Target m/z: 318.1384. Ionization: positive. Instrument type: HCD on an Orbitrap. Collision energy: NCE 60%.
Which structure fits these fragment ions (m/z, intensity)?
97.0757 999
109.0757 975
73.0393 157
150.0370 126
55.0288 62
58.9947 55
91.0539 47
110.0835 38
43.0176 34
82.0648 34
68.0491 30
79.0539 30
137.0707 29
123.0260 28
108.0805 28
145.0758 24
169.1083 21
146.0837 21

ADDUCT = [M+H]+
PRECURSOR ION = C15H20N5OS+
FRAGMENTS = 150.0370 C8H8NS+; 110.0835 C6H10N2+; 109.0757 C6H9N2+; 97.0757 C5H9N2+; 91.0539 C7H7+; 73.0393 C2H5N2O+; 55.0288 C2H3N2+; 43.0176 C2H3O+
FORMULA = C15H19N5OS
SMILES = N(C(=S)NNC(=O)Cn1nc(C)cc1C)c1cccc(C)c1
